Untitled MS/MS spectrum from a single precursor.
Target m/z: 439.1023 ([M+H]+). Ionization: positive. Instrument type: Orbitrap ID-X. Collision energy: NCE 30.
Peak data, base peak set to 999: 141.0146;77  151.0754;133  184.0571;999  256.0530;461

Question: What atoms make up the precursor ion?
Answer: C24H18ClF2N2O2+
Question: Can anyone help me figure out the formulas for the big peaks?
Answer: 184.0571 C9H8F2NO+, 141.0146 C7H3F2O+
Question: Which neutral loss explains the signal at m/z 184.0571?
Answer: C15H10ClNO
Question: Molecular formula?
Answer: C24H17ClF2N2O2
Question: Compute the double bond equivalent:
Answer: 16
Question: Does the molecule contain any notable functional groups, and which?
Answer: amide, lactam, benzene ring, aryl fluoride, aryl chloride
Question: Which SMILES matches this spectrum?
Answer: C(=O)(c1ccc(F)c(F)c1)N1CCN2C(=O)c3ccccc3C12c1ccc(Cl)c(C)c1
Question: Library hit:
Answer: (R)-VU 6008667
